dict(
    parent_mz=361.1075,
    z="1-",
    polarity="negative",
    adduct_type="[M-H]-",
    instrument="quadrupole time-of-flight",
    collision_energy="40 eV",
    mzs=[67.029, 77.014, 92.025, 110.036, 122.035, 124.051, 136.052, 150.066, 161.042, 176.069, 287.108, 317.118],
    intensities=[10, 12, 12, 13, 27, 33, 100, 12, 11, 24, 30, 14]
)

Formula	C17H19ClN4O3
Name	4-chloro-3-{[4-(4-methoxypyrimidin-2-yl)piperazin-1-yl]methyl}benzoic acid
Smiles	COc1ccnc(N2CCN(Cc3cc(C(=O)O)ccc3Cl)CC2)n1
